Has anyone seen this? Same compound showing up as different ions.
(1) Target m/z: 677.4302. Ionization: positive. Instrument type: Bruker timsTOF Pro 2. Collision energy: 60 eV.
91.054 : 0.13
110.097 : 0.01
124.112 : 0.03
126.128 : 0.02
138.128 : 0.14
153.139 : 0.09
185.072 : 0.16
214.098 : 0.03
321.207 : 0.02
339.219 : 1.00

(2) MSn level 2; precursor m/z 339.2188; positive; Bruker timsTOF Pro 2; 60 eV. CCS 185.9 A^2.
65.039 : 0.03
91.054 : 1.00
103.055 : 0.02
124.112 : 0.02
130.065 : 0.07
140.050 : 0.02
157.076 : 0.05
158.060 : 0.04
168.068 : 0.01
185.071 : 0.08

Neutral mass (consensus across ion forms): 338.2115 from 677.4302 as [2M+H]+, 338.2115 from 339.2188 as [M+H]+
What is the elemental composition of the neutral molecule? C20H26N4O. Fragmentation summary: from the [2M+H]+ precursor, 339.219 C20H27N4O+, 185.072 C11H9N2O+, 153.139 C9H17N2+, 138.128 C9H16N+, 91.054 C7H7+. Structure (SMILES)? CN1CCCC2(CCN(C(=O)c3ccn(Cc4ccccc4)n3)C2)C1.
